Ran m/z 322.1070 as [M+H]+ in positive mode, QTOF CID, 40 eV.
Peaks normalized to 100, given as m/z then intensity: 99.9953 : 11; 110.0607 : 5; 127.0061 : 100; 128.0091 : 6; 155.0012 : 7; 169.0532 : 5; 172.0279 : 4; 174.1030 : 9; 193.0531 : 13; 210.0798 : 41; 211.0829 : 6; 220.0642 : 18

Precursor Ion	C14H17ClN5O2+
Fragments	220.0642 C11H11ClN3+; 210.0798 C10H13ClN3+; 174.1030 C10H12N3+; 155.0012 C6H4ClN2O+; 127.0061 C5H4ClN2+
Formula	C14H16ClN5O2
Rdbe	9
Groups	amide, pyrazole, pyrimidine, aryl chloride
Smiles	Cc1ncc(Cl)c(C(=O)NC2CCCC2Oc2cn[nH]c2)n1
